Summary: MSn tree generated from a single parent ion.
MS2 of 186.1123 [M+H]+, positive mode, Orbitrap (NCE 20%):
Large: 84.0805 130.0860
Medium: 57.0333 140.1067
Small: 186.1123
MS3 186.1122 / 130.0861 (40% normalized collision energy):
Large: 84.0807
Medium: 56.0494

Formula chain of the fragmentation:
C9H16NO3+, minus C3H4O gives C6H12NO2+
formula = C9H15NO3
smiles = CCC(=O)N1CCCCC1C(=O)O
